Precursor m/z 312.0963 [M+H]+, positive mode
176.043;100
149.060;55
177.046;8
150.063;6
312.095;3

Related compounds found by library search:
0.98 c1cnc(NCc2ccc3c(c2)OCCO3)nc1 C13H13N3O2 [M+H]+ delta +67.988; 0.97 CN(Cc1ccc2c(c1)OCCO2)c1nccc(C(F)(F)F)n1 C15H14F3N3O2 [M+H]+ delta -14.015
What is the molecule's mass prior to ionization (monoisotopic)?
311.0882
Which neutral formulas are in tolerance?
C9H18FN5O2S2 (+1.4 ppm), C14H12F3N3O2 (+2.8 ppm), C14H15F2N3OS (-4.4 ppm), C6H17ClF3N7S (-5.3 ppm), C11H21NO5S2 (+9.4 ppm); 50 CHNOPSFCl formulas within 10 ppm
Write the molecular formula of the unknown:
C14H12F3N3O2
Key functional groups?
benzene ring, pyrimidine, trifluoromethyl
Compound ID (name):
N-[(2,3-dihydro-1,4-benzodioxin-6-yl)methyl]-4-(trifluoromethyl)pyrimidin-2-amine
Deduced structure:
c1cnc(NCc2ccc3c(c2)OCCO3)nc1C(F)(F)F
Which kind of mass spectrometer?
Bruker timsTOF Pro 2
Which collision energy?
20 eV
CCS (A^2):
166.0
